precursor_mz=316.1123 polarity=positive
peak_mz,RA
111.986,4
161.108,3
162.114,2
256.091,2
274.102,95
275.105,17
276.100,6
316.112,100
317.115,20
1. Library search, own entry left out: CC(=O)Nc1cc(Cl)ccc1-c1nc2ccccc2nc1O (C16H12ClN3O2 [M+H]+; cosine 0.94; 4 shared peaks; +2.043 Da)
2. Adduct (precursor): [M+H]+
3. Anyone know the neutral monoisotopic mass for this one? 315.1041
4. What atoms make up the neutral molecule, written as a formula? C16H17N3O2S
5. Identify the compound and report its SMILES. CC(=O)N1CC(C)CN(C(=O)c2cscn2)c2ccccc21
6. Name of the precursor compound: 1-[3-methyl-5-(1,3-thiazole-4-carbonyl)-2,3,4,5-tetrahydro-1H-1,5-benzodiazepin-1-yl]ethan-1-one
7. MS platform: Bruker timsTOF Pro 2
8. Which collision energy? 20 eV
9. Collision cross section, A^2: 164.7
